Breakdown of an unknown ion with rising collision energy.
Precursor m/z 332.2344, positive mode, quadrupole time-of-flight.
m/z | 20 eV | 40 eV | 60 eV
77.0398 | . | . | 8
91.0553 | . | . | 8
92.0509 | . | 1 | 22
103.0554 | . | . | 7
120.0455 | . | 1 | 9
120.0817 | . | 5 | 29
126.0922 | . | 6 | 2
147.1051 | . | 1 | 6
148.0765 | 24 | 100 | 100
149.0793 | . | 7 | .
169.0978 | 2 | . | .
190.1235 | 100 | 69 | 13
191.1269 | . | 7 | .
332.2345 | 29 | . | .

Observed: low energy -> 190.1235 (C12H16NO+) base peak; high energy -> 148.0765 (C9H10NO+) base peak.
1. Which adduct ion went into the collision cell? [M+H]+
2. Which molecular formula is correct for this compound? C19H29N3O2
3. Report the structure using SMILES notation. CCN(c1ccc(C(=O)NC(C)CN2CCCC2=O)cc1)C(C)C
